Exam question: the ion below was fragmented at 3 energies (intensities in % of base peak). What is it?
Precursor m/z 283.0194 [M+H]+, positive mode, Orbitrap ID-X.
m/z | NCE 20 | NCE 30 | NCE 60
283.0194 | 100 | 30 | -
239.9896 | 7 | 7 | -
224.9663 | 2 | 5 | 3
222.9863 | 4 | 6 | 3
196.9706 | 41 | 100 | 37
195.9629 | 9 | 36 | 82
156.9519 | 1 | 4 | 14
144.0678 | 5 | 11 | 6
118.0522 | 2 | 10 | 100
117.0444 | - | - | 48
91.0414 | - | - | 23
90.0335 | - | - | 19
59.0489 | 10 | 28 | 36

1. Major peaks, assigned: 156.9519 C5H4BrN+; 59.0489 C3H7O+
2. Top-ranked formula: C10H11BrN4O
3. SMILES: COCCn1cc(-c2cncc(Br)c2)nn1
